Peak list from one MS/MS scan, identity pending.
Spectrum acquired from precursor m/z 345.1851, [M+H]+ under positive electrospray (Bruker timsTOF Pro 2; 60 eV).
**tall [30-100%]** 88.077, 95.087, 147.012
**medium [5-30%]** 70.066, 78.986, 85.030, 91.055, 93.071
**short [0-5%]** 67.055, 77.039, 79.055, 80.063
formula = C16H28N2O4S
smiles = CS(=O)(=O)C1(C(=O)NCC2(N3CCOCC3)CCCCC2)CC1
